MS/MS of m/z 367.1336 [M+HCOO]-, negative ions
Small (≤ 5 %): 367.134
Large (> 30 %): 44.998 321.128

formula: C16H22N2O3S
neutral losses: CH2O2 (formic acid from the adduct) to 321.128
rdbe: 7
smiles: CS(=O)(=O)N1CCC(C(=O)NC2(c3ccccc3)CC2)CC1
instrument: Orbitrap ID-X
collision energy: NCE 15
